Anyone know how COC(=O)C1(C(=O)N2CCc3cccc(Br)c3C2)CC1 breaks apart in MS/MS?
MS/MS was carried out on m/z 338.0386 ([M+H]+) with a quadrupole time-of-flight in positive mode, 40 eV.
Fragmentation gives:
69.033:11 95.013:100 97.028:52 99.044:13 116.063:3 127.039:83 159.068:7 209.991:18
CCS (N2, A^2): 162.8
